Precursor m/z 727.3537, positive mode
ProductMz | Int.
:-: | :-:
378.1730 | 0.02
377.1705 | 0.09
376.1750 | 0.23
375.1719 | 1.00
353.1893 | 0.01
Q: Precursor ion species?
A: [2M+Na]+
Q: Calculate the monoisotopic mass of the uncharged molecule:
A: 352.1821
Q: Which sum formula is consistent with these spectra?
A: C18H28N2O3S
Q: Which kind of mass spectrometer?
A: Bruker timsTOF Pro 2
Q: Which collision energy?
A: 40 eV
Q: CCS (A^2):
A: 272.5
